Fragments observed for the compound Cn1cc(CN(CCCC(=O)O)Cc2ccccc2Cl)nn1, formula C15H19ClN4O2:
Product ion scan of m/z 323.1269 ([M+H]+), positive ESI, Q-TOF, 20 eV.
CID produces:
68.049  0.08 | 97.077  0.17 | 125.016  0.20 | 169.098  0.08 | 170.105  0.10 | 210.068  0.09 | 228.079  0.19 | 237.091  0.04 | 240.079  0.38 | 295.121  0.20 | 305.117  0.04 | 323.127  1.00
CCS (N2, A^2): 170.1
